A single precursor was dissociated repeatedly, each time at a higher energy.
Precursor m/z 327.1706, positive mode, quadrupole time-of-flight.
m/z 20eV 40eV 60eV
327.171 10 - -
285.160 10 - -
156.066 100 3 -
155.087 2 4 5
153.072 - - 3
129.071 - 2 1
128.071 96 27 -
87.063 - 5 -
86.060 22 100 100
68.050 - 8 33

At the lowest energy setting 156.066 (C7H10NO3+) is the base peak; at the highest, 86.060 (C4H8NO+) is.
adduct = [M+H]+
fragments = 156.066 C7H10NO3+, 128.071 C6H10NO2+, 86.060 C4H8NO+, 68.050 C4H6N+
formula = C19H22N2O3
smiles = CC(=O)N1CC(O)CC1C(=O)NCCc1cccc2ccccc12
